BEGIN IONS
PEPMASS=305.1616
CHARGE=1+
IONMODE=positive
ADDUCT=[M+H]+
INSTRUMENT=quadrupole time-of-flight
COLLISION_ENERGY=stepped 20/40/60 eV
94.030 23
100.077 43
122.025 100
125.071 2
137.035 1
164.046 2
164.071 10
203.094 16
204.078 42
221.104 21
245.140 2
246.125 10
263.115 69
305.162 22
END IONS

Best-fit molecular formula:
C15H20N4O3
Name:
N-(2-{5-[2-(propan-2-yloxy)pyridin-3-yl]-1,2,4-oxadiazol-3-yl}propan-2-yl)acetamide
Molecular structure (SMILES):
CC(=O)NC(C)(C)c1noc(-c2cccnc2OC(C)C)n1
